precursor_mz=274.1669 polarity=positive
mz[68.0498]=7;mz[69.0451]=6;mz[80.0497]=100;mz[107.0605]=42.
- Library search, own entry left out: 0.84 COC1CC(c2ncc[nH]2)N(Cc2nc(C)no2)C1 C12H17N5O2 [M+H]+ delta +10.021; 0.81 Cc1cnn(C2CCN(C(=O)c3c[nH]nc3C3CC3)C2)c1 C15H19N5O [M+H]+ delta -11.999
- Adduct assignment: [M+H]+
- what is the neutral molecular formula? C14H19N5O
- Fragmentation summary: 107.0605 C6H7N2+, 80.0497 C5H6N+, 68.0498 C4H6N+
- What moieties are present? methoxy; tertiary amine; pyrrolidine; imidazole; pyrimidine
- Structure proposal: COC1CC(c2ncc[nH]2)N(Cc2cnc(C)nc2)C1
- Which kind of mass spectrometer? Bruker timsTOF Pro 2
- Which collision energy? 60 eV
- Collision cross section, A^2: 158.7
